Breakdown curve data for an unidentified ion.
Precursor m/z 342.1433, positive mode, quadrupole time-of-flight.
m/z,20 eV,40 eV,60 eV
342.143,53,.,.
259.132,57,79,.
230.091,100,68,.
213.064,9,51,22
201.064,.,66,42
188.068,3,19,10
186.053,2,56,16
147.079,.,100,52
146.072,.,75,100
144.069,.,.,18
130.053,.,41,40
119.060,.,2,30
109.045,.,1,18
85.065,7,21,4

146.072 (C8H8N3+) becomes the base peak at high energy, while 230.091 (C10H11F3N3+) holds that role at low energy.
adduct	[M+H]+
formula	C16H18F3N3O2
smiles	FC(F)(F)Cc1ccc(NCc2noc(C3CCOCC3)n2)cc1
